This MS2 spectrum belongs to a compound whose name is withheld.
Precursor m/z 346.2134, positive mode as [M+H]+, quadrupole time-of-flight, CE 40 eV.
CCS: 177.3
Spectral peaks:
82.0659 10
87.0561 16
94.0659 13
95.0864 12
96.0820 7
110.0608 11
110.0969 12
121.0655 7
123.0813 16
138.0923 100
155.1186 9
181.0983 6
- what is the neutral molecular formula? C19H27N3O3
- Identified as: 1-[2-(3,5-dimethylphenoxy)ethyl]-3-{6-oxo-5-azaspiro[3.5]nonan-9-yl}urea
- SMILES: Cc1cc(C)cc(OCCNC(=O)NC2CCC(=O)NC23CCC3)c1
